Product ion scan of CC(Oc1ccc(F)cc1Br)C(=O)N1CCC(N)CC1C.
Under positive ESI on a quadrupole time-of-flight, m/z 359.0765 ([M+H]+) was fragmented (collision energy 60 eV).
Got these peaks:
| m/z | rel. int. | ion |
|---|---|---|
| 82.067 | 45 | C5H8N+ |
| 96.081 | 24 | C6H10N+ |
| 97.090 | 11 | C6H11N+ |
| 98.098 | 10 | C6H12N+ |
| 109.046 | 62 | C7H6F+ |
| 112.033 | 17 | C6H5FO+ |
| 138.048 | 100 | C8H7FO+ |
| 172.940 | 22 | C6H3BrF+ |
Ion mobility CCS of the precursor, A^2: 171.2
